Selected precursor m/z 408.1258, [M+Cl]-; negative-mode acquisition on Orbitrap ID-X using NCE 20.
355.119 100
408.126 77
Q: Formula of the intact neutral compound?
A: C20H24ClN3O2
Q: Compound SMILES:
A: CNC(=O)C1CCCN(C(=O)NC(C)c2ccc(Cl)c3ccccc23)C1
